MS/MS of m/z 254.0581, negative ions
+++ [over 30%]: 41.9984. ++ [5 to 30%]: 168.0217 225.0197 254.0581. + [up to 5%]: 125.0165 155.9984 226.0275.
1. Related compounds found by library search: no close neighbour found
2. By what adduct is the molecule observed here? [M-H]-
3. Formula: C12H14ClNO3
4. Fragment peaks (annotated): 226.0275 C10H9ClNO3-, 225.0197 C10H8ClNO3-, 168.0217 C8H7ClNO-, 41.9984 CNO-
5. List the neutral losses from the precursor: C2H4 (ethylene) to 226.0275
6. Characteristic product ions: 41.9984 = cyanate
7. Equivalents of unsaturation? 6
8. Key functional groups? carboxylic acid, amide, benzene ring, aryl chloride
9. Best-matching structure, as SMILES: Cc1cc(Cl)ccc1C(=O)NC(C)CC(=O)O
10. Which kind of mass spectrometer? Orbitrap ID-X, MSn scans merged into one pseudo-MS2
11. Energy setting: NCE 20/30/40/60 merged
